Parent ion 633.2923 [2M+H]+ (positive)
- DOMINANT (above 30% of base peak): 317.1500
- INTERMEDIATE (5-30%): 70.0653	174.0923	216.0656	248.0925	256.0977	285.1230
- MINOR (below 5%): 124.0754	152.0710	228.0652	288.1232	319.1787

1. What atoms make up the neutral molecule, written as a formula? C17H20N2O4
2. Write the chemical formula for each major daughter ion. 317.1500 C17H21N2O4+, 285.1230 C16H17N2O3+, 70.0653 C4H8N+
3. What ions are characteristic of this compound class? 70.0653 = pyrrolinium (proline/pyrrolidine immonium)
4. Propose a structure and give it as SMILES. COC(=O)c1ccc(C)c(NC(=O)C2CC(=O)N(C3CC3)C2)c1
5. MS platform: Bruker timsTOF Pro 2
6. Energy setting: stepped 20/40/60 eV
7. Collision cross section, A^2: 245.3
